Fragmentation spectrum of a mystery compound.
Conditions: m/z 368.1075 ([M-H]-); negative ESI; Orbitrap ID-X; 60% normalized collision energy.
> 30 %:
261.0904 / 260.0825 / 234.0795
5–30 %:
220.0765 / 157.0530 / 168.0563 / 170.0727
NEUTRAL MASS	369.1147
PRECURSOR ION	C19H18N3O3S-
FRAGMENTS	170.0727 C10H8N3-; 168.0563 C10H6N3-
FORMULA	C19H19N3O3S
RDBE	12
GROUPS	aniline nitrogen; sulfonamide; benzene ring; pyridine
SMILES	CCCOc1ccc(S(=O)(=O)Nc2cccc(-c3cccnc3)n2)cc1
